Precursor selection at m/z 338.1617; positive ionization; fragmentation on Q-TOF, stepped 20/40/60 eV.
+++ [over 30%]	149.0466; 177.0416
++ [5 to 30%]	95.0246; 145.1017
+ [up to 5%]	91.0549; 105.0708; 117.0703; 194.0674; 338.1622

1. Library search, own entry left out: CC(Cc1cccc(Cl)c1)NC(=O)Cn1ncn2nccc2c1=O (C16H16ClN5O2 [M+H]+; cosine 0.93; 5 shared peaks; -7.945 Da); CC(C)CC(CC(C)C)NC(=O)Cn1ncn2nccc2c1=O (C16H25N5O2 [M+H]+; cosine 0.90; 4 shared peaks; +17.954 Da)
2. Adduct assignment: [M+H]+
3. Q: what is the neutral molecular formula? C18H19N5O2
4. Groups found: amide, benzene ring, pyrazole
5. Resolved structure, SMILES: CC1(C)CN(C(=O)Cn2ncn3nccc3c2=O)C1c1ccccc1
